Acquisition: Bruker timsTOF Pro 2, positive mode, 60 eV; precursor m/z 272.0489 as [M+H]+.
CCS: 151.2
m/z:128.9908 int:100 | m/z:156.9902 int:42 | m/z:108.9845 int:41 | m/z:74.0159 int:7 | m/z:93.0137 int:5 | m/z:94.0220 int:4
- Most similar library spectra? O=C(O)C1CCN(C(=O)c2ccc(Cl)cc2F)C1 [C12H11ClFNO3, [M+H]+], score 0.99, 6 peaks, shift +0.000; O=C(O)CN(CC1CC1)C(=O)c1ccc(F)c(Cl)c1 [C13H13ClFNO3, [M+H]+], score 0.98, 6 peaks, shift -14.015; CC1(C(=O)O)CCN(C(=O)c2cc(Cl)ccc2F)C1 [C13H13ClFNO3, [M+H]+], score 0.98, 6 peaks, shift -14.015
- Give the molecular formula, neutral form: C12H11ClFNO3
- Which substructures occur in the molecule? carboxylic acid, amide, benzene ring, pyrrolidine, aryl fluoride, aryl chloride
- Tentative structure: O=C(O)C1CCCN1C(=O)c1ccc(F)cc1Cl
